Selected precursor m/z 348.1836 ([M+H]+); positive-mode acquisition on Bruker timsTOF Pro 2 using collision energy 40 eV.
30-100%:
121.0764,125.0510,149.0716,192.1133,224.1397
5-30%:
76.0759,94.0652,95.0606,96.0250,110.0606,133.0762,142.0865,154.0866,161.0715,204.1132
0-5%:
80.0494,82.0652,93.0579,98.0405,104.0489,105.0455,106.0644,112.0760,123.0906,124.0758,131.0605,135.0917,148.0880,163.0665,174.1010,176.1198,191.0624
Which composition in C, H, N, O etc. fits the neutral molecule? C17H22FN5O2. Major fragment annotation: 224.1397 C11H18N3O2+, 125.0510 C6H6FN2+, 121.0764 C7H9N2+. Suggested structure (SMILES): COCCN1C(=O)CC(CNc2ccc(F)cn2)C1c1cnn(C)c1.
